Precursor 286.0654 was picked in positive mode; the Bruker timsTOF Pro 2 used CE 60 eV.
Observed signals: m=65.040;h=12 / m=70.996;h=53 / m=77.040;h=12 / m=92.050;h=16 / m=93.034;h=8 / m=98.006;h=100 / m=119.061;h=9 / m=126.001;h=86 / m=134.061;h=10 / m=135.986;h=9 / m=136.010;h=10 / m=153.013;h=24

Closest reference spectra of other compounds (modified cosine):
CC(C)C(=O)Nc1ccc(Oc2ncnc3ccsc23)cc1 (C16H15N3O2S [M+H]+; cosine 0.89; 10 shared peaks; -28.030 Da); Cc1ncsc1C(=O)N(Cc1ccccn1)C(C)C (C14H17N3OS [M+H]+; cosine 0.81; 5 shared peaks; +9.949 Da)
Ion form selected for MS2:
[M+H]+
Molecule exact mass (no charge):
285.0572
Predicted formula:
C14H11N3O2S
Precursor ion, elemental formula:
C14H12N3O2S+
For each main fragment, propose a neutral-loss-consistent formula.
153.013 C6H5N2OS+, 134.061 C8H8NO+, 92.050 C6H6N+, 77.040 C6H5+, 65.040 C5H5+
m/z 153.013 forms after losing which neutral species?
C8H7NO
Top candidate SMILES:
CC(=O)Nc1ccc(Oc2ncnc3ccsc23)cc1
